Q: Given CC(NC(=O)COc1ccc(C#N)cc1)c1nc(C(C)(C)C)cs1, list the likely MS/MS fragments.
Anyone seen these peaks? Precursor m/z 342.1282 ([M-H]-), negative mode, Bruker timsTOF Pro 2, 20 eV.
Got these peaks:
strong (>30%): 118.030 [C7H4NO-]
medium (5-30%): 140.054 [C7H10NS-] 284.122 [C16H18N3S-] 342.130 [C18H20N3O2S-]
weak (<5%): 117.046
CCS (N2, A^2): 190.3
